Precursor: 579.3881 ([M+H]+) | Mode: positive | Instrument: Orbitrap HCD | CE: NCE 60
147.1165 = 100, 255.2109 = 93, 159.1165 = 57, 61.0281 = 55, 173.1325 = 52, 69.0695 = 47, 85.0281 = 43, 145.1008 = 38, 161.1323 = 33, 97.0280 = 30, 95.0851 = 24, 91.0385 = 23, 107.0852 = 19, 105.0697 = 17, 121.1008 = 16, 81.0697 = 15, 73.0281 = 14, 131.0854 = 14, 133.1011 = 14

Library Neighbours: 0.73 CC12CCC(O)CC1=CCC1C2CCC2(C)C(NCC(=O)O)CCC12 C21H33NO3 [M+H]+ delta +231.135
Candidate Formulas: C28H54F4O7 (+0.4 ppm), C33H54O8 (-1.8 ppm), C29H55F5O3S (+2.8 ppm), C31H54ClF3N2O2 (-3.1 ppm), C27H55F4N2O4P (-4.7 ppm); 82 CHNOPSFCl formulas within 5 ppm
Formula: C33H54O8
Rdbe: 7
Groups: alcohol; glycoside; steroid-type tetracycle
Smiles: C1C(OC2OC(CO)C(O)C(O)C2O)CCC2(C)C1CCC1C2CCC2(C)C1CC1OC3(CCC(C)CO3)C(C)C12
Name: TIMOSAPONIN A1
Reported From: Anemarrhena asphodeloides, Solanum melongena, Solanum lyratum
